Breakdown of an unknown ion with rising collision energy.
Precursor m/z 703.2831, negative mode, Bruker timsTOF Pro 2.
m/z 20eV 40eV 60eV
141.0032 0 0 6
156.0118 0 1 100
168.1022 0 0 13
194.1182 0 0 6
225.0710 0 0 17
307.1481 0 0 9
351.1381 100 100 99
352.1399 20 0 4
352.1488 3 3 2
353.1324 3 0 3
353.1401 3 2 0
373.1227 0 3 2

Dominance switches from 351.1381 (C17H23N2O4S-) to 156.0118 (C6H6NO2S-) across the collision energy range.
Adduct: [2M-H]-
Fragments: 351.1381 C17H23N2O4S-; 168.1022 C9H14NO2-; 156.0118 C6H6NO2S-
Formula: C17H24N2O4S
Smiles: O=C(O)C1CC2CCCCC2N1CCNS(=O)(=O)c1ccccc1
